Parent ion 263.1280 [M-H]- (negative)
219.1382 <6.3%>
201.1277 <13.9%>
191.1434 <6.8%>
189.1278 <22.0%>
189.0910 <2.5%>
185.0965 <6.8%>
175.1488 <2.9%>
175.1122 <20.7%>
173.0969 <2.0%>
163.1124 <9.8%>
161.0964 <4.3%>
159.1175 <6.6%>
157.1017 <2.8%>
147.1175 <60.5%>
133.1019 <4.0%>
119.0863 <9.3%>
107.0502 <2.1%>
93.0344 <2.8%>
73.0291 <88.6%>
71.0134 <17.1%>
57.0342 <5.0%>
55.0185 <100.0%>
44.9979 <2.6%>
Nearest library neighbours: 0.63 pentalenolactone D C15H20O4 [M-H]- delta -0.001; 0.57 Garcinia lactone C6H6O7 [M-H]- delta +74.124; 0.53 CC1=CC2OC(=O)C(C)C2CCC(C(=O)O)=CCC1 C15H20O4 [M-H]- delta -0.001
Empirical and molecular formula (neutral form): C15H20O4
Which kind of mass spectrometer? Orbitrap ID-X
Collision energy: NCE 60%
